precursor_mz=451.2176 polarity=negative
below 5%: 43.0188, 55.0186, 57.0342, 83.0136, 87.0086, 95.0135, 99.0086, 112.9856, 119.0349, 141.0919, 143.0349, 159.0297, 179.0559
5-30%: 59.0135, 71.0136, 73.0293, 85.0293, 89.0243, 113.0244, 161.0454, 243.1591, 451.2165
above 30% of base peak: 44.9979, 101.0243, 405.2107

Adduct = [M+HCOO]-
Candidate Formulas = C23H32ClFN2O (+1.7 ppm), C14H28F2N10S (+1.7 ppm), C19H34O9 (-2.2 ppm); 40 CHNOPSFCl formulas within 5 ppm
Formula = C19H34O9
Diagnostic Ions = 113.0244 = hexuronic-acid or hexose ring fragment, 59.0135 = acetate or sugar cross-ring ion
Groups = alcohol, glycoside
Smiles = CC(O)C=CC1(O)C(C)C(O)C(OC2OC(CO)C(O)C(O)C2O)CC1(C)C
Name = 2,4-Dihydroxy-4-[(1E)-3-hydroxy-1-buten-1-yl]-3,5,5-trimethylcyclohexyl beta-D-glucopyranoside
Instrument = Orbitrap ID-X
Collision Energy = NCE 20/30/60 merged
